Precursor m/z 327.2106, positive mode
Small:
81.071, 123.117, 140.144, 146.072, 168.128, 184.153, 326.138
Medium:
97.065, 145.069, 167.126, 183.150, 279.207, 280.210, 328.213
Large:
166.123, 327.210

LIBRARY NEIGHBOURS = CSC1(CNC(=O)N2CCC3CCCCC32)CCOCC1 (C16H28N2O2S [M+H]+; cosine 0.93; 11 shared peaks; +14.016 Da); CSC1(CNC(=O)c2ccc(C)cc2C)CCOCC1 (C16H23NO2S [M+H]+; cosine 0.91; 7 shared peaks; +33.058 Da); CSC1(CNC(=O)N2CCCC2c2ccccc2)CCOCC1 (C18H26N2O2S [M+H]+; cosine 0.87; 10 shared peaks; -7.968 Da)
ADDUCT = [M+H]+
CANDIDATE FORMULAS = C17H27F5 (+0.1 ppm), C10H30N8S2 (-0.5 ppm), C17H30N2O2S (+1.6 ppm), C18H31O3P (+6.9 ppm); 24 CHNOPSFCl formulas within 10 ppm
FORMULA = C17H30N2O2S
FRAGMENTS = 279.207 C16H27N2O2+, 183.150 C10H19N2O+, 166.123 C10H16NO+, 145.069 C7H13OS+, 97.065 C6H9O+
NEUTRAL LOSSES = CH4S (methanethiol) to 279.207
GROUPS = urea; thioether; pyrrolidine
SMILES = CSC1(CNC(=O)N2C(C)CC3CCCCC32)CCOCC1
INSTRUMENT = Bruker timsTOF Pro 2
COLLISION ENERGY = 20 eV
CCS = 181.0
